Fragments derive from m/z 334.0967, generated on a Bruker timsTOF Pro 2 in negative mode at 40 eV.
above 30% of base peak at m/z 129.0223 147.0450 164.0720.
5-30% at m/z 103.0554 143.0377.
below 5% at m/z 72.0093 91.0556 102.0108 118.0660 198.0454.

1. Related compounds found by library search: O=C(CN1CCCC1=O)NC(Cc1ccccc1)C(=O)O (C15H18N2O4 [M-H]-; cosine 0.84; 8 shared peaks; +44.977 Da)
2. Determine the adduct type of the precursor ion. [M-H]-
3. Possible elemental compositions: C16H18ClN3O3 (+0.9 ppm), C8H23Cl2N7OS (-6.6 ppm), C11H24ClF2N3S2 (-8.5 ppm), C19H14FN3O2 (-9.0 ppm); 71 CHNOPSFCl formulas within 10 ppm
4. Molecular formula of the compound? C16H18ClN3O3
5. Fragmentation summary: 164.0720 C9H10NO2-; 147.0450 C9H7O2-; 143.0377 C6H8ClN2-; 129.0223 C5H6ClN2-; 103.0554 C8H7-
6. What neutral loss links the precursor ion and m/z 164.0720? C7H7ClN2O
7. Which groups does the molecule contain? carboxylic acid, amide, benzene ring, pyrazole, aryl chloride
8. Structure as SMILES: Cc1nn(CC(=O)NC(Cc2ccccc2)C(=O)O)c(C)c1Cl
